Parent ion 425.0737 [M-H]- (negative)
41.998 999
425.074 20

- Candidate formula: C20H18N4O3S2
- The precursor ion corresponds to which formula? C20H17N4O3S2-
- Name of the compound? N-({3-[3-(2-ETHYL-1,3-THIAZOL-4-YL)PHENYL]-1,2,4-OXADIAZOL-5-YL}METHYL)BENZENESULFONAMIDE
- Proposed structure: O=S(=O)(NCc1nc(-c2cccc(-c3csc(CC)n3)c2)no1)c1ccccc1
- Instrument: Orbitrap ID-X
- Energy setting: 30% (normalized)
